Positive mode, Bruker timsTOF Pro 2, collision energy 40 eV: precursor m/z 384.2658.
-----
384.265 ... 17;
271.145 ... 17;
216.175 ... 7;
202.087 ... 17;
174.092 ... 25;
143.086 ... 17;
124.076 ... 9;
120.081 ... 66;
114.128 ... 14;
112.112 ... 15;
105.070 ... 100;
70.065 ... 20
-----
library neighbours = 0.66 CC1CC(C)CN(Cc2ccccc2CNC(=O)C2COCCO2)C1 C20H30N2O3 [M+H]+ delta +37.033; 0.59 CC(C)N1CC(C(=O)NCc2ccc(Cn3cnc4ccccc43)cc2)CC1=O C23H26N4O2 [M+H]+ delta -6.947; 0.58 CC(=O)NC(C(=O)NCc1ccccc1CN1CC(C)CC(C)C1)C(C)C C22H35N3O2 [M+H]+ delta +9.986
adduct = [M+H]+
candidate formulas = C17H39Cl2N5 (+0.7 ppm), C22H38ClNO2 (-1.5 ppm), C17H35F2N3O4 (-2.7 ppm), C23H33N3O2 (+3.3 ppm), C13H31F2N9O2 (+4.3 ppm); 32 CHNOPSFCl formulas within 10 ppm
formula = C23H33N3O2
diagnostic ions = 70.065 = pyrrolinium (proline/pyrrolidine immonium)
smiles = CC1CC(C)CN(Cc2ccc(CNC(=O)C3CC(=O)N(C4CC4)C3)cc2)C1
